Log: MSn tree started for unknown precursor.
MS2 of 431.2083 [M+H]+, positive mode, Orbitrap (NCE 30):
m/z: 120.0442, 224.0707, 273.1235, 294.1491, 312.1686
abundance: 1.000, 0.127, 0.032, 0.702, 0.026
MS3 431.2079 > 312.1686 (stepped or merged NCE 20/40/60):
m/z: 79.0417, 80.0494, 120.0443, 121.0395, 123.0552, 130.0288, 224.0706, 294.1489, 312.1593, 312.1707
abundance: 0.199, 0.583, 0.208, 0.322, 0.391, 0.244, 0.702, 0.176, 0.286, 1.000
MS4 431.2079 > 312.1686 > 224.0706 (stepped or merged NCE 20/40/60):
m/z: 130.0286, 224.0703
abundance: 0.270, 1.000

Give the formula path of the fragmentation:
C25H27N4O3+ -(C7H5NO)-> C18H22N3O2+ -(C4H12N2)-> C14H10NO2+
formula	C25H26N4O3
smiles	CCCCCOc1ccc(C2Nc3ccccc3C(=O)N2NC(=O)c2ccncc2)cc1
name	N-(4-oxo-2-[4-(pentyloxy)phenyl]-1,4-dihydro-3(2H)-quinazolinyl)isonicotinamide
